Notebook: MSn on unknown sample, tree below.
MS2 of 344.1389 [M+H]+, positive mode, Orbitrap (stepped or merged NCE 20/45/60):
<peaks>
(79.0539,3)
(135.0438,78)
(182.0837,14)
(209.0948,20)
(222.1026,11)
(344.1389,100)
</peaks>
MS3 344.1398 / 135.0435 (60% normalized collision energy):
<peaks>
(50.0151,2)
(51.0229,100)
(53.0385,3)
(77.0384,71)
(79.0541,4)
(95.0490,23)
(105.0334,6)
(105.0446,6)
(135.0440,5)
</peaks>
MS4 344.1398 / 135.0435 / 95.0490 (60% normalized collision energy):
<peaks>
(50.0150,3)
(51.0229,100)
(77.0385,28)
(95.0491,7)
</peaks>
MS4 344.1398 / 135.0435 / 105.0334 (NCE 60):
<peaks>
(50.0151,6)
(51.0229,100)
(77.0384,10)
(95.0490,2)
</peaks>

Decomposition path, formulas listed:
C21H18N3O2+, minus C13H11N3 gives C8H7O2+, minus C2O gives C6H7O+
C21H18N3O2+, minus C13H11N3 gives C8H7O2+, minus CH2O gives C7H5O+
{"formula": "C21H17N3O2", "smiles": "c1cc(NCc2ccc3c(c2)OCO3)cc(-c2nc3ccccc3[nH]2)c1"}
